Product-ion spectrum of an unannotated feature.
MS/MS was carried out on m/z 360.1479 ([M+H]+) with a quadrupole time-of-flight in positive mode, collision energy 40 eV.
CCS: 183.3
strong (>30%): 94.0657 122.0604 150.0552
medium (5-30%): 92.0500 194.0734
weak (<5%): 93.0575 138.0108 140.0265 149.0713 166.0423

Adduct [M+H]+ -> M = 360.1479 - 1.0073 = 359.1406 Da
formula_candidates=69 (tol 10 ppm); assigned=C19H22ClN3O2; error=+1.6 ppm; rdbe=10
Fragment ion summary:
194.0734 C11H13ClN+, loss of C8H10N2O2
150.0552 C8H8NO2+, loss of C11H15ClN2
122.0604 C7H8NO+, loss of C12H15ClN2O
94.0657 C6H8N+, loss of C13H15ClN2O2
92.0500 C6H6N+, loss of C13H17ClN2O2
Proposed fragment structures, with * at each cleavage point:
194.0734 *C1CCCN(c2ccccc2Cl)C1
150.0552 *C(=O)Cn1ccc(C)cc1=O
122.0604 *Cn1ccc(C)cc1=O
The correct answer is N-[1-(2-chlorophenyl)piperidin-3-yl]-2-(4-methyl-2-oxo-1,2-dihydropyridin-1-yl)acetamide, C19H22ClN3O2, SMILES Cc1ccn(CC(=O)NC2CCCN(c3ccccc3Cl)C2)c(=O)c1.
Configuration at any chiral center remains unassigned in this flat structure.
